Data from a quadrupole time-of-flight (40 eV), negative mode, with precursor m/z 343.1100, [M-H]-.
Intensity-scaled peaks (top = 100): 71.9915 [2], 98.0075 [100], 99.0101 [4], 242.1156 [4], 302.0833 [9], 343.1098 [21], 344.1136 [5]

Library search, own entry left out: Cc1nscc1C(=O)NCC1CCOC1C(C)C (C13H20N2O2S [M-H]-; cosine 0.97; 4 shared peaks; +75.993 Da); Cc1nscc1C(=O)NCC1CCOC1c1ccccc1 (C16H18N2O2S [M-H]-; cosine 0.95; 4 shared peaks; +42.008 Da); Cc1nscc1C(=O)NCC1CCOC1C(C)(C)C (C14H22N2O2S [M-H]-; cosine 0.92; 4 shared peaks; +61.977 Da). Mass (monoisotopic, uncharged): 344.1170. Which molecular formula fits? C16H19F3N2OS. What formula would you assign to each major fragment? 302.0833 C14H15F3NOS-, 98.0075 C4H4NS-. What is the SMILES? Cc1nscc1C(=O)NC12CC3CC(C1)CC(C(F)(F)F)(C3)C2.
